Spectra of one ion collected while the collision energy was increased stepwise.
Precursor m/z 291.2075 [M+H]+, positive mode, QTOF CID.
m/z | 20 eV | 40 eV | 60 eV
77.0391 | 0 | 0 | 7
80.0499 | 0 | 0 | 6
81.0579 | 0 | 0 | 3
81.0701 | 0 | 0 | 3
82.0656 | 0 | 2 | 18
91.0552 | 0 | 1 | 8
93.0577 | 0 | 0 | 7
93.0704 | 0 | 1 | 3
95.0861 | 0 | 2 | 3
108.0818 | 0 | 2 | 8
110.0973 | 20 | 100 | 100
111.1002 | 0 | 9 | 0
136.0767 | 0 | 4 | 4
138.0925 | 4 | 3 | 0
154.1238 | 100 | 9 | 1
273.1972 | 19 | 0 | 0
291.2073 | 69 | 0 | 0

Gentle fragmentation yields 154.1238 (C9H16NO+) as the main ion, while stronger fragmentation makes 110.0973 (C7H12N+) the main ion.
Give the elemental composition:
C17H26N2O2
Suggested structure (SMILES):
CCc1ccc(O)c(NC(=O)CC(C)C2CCCNC2)c1
Identified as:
N-(5-ethyl-2-hydroxyphenyl)-3-(piperidin-3-yl)butanamide
